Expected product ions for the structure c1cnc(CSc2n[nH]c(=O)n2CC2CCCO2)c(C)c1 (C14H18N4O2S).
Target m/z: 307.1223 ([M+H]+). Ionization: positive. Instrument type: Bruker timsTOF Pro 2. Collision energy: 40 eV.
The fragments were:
mz_values = [106.0657, 107.0735, 138.0376]
intensity_values = [15, 100, 11]
label = ["C7H8N+", "C7H9N+", "C7H8NS+"]
Collision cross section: 164.7
